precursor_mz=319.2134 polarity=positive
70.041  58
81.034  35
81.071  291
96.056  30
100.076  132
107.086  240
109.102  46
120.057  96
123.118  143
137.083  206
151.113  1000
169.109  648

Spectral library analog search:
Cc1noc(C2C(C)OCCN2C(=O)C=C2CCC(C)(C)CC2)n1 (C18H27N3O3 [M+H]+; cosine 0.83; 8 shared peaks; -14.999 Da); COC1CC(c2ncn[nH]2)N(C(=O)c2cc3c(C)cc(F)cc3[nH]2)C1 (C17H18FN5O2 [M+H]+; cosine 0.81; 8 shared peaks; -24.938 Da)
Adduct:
[M+H]+
Neutral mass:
318.2056
Formulas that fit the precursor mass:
C17H26N4O2 (+1.7 ppm), C16H31ClN2O2 (-4.0 ppm), C12H26F4N4O (+5.8 ppm), C14H30N4O2S (-8.9 ppm); 13 CHNOPSFCl formulas within 10 ppm
Determine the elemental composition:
C17H26N4O2
functional_groups:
amide, methoxy, pyrrolidine
Write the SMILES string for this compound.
C1(c2ncn[nH]2)CC(OC)CN1C(=O)C=C1CCC(C)(C)CC1
MS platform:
Bruker timsTOF Pro 2
Collision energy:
40 eV
Collision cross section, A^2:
182.4
